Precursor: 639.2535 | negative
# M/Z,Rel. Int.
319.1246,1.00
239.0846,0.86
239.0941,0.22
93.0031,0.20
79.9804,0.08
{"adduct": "[2M-H]-", "formula": "C15H20N4O2S", "groups": "aniline nitrogen; sulfonamide; benzene ring; imidazole", "smiles": "CCS(=O)(=O)N1CCc2c(cccc2NCc2ncc[nH]2)C1", "instrument": "Bruker timsTOF Pro 2", "collision_energy": "20/40/60 eV combined", "ccs": "231.5"}
